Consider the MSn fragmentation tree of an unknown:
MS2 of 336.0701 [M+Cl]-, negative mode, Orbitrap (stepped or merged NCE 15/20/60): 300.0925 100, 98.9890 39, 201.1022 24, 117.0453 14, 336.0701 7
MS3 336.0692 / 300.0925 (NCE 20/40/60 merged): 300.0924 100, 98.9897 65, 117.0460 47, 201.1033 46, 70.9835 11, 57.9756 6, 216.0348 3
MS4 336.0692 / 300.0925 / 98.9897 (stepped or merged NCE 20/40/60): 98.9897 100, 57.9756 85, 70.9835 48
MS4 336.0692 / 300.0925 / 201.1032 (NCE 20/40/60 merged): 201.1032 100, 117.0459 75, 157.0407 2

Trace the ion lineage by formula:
C14H15ClN5OS-, minus ClH gives C14H14N5OS-
{"formula": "C14H15N5OS", "smiles": "CC(C)CC(=O)Nc1cccc(-c2nn3cnnc3s2)c1"}
